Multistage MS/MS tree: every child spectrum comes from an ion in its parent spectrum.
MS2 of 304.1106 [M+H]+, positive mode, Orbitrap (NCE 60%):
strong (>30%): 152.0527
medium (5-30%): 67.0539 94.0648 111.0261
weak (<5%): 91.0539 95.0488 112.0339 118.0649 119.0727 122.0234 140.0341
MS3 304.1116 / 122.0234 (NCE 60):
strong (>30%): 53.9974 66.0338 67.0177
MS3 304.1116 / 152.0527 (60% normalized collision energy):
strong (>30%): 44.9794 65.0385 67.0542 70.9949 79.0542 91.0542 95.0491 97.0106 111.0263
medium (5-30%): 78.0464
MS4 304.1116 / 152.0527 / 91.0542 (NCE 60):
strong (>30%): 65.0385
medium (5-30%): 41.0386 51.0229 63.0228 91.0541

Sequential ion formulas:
C15H18N3O2S+, minus C9H14N2S gives C6H4NO2+
C15H18N3O2S+, minus C7H8N2O2 gives C8H10NS+, minus CH3NS gives C7H7+
Question: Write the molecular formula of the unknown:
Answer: C15H17N3O2S
Question: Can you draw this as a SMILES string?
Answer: CN(Cc1nc2c(s1)CCCC2)C(=O)c1ccc[nH]c1=O
